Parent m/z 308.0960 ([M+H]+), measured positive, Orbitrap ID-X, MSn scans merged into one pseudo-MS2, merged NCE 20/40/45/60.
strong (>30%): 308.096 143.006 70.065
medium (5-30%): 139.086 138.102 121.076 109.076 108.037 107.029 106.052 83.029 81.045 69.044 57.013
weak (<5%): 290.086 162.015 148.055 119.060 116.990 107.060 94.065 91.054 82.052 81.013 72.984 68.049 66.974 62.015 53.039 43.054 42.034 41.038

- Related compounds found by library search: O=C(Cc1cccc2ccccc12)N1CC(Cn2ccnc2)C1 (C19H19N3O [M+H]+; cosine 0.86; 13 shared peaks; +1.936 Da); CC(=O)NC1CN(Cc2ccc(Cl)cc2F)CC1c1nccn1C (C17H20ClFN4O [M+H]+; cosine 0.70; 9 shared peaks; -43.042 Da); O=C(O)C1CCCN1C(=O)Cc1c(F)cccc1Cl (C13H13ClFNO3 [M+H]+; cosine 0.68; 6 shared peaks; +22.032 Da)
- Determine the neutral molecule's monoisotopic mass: 307.0888
- What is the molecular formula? C15H15ClFN3O
- Functional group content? amide; benzene ring; imidazole; aryl fluoride; aryl chloride
- Elucidated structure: c1ccc(F)c(CC(=O)N2CC(Cn3ccnc3)C2)c1Cl
